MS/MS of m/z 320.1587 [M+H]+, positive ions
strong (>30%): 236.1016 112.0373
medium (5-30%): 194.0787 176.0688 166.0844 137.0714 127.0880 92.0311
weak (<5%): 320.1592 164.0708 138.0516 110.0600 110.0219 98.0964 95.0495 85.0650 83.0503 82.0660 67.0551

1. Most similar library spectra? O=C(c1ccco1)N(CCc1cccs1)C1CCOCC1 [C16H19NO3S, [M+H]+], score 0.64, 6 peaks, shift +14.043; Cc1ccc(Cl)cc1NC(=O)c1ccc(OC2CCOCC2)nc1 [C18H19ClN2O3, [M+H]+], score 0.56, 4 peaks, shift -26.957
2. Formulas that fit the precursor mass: C14H20F3N3O2 (+2.1 ppm), C12H25N5OS2 (+4.3 ppm), C17H19F2N3O (+5.7 ppm), C11H21N5O6 (+7.0 ppm), C9H18F5N7 (-9.3 ppm); 32 CHNOPSFCl formulas within 10 ppm
3. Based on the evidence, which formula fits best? C14H20F3N3O2
4. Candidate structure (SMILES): FC(F)(F)CN1CCC(c2nc(C3CCOCC3)no2)CC1
5. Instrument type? Bruker timsTOF Pro 2
6. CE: 40 eV
7. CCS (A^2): 177.5
